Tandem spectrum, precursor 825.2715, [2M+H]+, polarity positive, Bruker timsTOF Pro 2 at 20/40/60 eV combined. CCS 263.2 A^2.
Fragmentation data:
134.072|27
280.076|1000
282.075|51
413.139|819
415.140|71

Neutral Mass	412.1318
Formula	C19H20N6O3S
Groups	amide; sulfonamide; benzene ring; imidazole
Smiles	CCn1c(CCC(=O)Nc2nc3ccccc3[nH]2)nc2cc(S(N)(=O)=O)ccc21
